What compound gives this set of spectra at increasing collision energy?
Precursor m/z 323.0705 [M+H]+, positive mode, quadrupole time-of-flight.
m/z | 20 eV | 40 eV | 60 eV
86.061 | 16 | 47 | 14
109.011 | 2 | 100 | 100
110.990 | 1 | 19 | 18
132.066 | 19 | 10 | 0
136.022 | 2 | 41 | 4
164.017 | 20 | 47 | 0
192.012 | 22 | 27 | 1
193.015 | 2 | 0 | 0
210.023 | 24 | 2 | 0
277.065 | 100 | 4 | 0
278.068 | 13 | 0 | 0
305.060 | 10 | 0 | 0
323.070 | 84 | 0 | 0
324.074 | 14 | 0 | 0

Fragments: 305.060 C14H13N2O4S+, 277.065 C13H13N2O3S+, 192.012 C9H6NO2S+, 164.017 C8H6NOS+, 136.022 C7H6NS+, 132.066 C5H10NO3+, 86.061 C4H8NO+
Formula: C14H14N2O5S
Smiles: O=C(O)C1COCCN1C(=O)Cc1coc(-c2cccs2)n1
